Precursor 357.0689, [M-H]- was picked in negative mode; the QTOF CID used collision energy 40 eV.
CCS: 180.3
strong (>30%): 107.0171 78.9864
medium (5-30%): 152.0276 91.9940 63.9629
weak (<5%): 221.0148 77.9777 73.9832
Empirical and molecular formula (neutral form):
C15H19ClN2O4S
Predicted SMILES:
C1CCN(c2ccccc2Cl)C(=O)C1NC(=O)C(C)S(C)(=O)=O
